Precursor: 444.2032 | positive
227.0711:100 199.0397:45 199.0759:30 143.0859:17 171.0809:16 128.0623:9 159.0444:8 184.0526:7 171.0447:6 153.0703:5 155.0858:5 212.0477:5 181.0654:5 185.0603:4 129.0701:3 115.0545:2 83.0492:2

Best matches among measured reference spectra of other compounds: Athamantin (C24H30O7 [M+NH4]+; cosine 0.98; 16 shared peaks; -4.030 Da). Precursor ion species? [M+NH4]+. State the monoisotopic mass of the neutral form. 426.1679. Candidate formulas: C17H32ClFN4OS2 (+0.9 ppm), C11H25F3N6O8 (+1.8 ppm), C17H26N6O5S (+2.0 ppm), C24H26O7 (+3.6 ppm); 86 CHNOPSFCl formulas within 5 ppm. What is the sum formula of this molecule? C24H26O7. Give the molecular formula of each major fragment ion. 227.0711 C14H11O3+, 199.0759 C13H11O2+, 185.0603 C12H9O2+, 184.0526 C12H8O2+, 181.0654 C13H9O+, 171.0809 C12H11O+, 171.0447 C11H7O2+, 159.0444 C10H7O2+. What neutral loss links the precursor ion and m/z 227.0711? C10H19NO4. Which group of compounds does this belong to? Phenylpropanoids and polyketides > Coumarins and derivatives > Furanocoumarins. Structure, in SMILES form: CC=C(C)C(=O)OC1c2c(ccc3ccc(=O)oc23)OC1C(C)(C)OC(=O)C=C(C)C. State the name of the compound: 3'-Angeloyloxy-4'-senecioyloxy-2',3'-dihydrooroselol. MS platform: Orbitrap ID-X. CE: NCE 60%.
